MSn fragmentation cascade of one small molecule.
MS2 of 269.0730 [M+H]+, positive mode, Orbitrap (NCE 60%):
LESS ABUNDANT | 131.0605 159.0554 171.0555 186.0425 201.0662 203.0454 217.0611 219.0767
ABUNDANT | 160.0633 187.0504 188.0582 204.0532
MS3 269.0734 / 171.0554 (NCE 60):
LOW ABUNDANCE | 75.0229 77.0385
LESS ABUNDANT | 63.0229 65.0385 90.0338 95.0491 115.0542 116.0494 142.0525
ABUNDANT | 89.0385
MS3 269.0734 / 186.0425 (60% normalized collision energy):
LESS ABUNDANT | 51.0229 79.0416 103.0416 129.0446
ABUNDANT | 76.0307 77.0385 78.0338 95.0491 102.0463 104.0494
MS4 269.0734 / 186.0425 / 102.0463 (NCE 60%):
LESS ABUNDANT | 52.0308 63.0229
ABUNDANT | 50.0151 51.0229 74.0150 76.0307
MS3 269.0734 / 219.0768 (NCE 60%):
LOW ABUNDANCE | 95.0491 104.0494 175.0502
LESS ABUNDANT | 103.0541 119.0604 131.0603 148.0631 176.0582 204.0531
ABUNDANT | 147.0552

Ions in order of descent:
C12H11F2N2O3+, minus C2H4F2O2 gives C10H7N2O+
C12H11F2N2O3+, minus C2H5F2O gives C10H6N2O2+
C12H11F2N2O3+, minus CF2 gives C11H11N2O3+
FORMULA: C12H10F2N2O3
CLASS: Organoheterocyclic compounds > Diazines > Pyridazines and derivatives
SMILES: COc1cc(-c2ccc(=O)[nH]n2)ccc1OC(F)F
NAME: zardaverine
